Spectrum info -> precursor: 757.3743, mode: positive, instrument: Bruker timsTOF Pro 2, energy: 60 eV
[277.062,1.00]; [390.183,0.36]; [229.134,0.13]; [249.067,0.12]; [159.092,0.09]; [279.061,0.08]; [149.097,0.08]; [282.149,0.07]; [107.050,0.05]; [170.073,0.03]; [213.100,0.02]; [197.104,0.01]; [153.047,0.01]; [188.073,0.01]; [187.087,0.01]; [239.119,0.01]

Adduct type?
[2M+Na]+
Give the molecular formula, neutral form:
C18H29N3O3S
Connectivity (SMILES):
Cc1cc(C)c(NC(=O)CNS(=O)(=O)N(C)C2CCCCC2)c(C)c1
